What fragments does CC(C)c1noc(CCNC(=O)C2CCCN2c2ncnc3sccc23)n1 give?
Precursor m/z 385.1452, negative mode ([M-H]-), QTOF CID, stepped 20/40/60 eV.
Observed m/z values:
125.072=50.7; 135.003=2.4; 204.060=60.2; 247.067=100.0; 248.063=2.9; 385.146=35.6
Ion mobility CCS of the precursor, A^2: 195.1
